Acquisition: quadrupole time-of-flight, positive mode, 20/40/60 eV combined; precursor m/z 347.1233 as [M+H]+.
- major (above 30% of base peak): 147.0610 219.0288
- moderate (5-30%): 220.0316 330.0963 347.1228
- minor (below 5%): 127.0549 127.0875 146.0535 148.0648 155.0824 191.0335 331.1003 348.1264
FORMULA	C18H19FN2O2S
SMILES	Cc1cc(C(=O)N2CCCC(C(N)=O)C2)sc1-c1ccc(F)cc1
NAME	1-[5-(4-fluorophenyl)-4-methylthiophene-2-carbonyl]piperidine-3-carboxamide
